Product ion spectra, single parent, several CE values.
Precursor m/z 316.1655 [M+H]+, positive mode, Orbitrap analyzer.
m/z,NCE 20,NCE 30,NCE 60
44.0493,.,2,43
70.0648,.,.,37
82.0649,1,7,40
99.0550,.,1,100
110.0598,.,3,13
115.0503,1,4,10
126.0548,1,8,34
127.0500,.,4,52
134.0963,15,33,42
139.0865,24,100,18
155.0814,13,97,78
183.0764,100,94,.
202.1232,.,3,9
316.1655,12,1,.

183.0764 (C8H11N2O3+) is most intense at low collision energy but is overtaken by 99.0550 (C4H7N2O+) at high collision energy.
Fragment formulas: 183.0764 C8H11N2O3+; 155.0814 C7H11N2O2+; 139.0865 C7H11N2O+; 134.0963 C9H12N+; 127.0500 C5H7N2O2+; 126.0548 C6H8NO2+; 115.0503 C4H7N2O2+; 110.0598 C6H8NO+. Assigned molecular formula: C17H21N3O3. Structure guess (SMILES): CC1Cc2ccccc2N1C(=O)CCCN1C(=O)CN(C)C1=O.
